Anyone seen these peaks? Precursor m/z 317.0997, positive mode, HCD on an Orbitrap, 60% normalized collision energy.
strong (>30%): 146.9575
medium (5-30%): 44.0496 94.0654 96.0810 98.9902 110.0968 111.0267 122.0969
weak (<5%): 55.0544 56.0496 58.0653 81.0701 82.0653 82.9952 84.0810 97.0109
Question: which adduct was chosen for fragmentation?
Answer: [M+H]+
Question: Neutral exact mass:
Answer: 316.0915
Question: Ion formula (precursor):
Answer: C13H21N2O3S2+
Question: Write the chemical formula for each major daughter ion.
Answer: 146.9575 C4H3O2S2+; 122.0969 C8H12N+; 110.0968 C7H12N+; 96.0810 C6H10N+; 94.0654 C6H8N+; 58.0653 C3H8N+; 56.0496 C3H6N+; 44.0496 C2H6N+
Question: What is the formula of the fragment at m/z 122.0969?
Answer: C8H12N+
Question: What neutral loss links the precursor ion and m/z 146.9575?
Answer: C9H18N2O
Question: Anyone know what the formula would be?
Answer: C13H20N2O3S2
Question: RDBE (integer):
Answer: 5
Question: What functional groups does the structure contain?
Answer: methoxy, tertiary amine, sulfonamide, piperidine, thiophene
Question: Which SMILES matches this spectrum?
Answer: COC1CCN(C2CN(S(=O)(=O)c3cccs3)C2)CC1
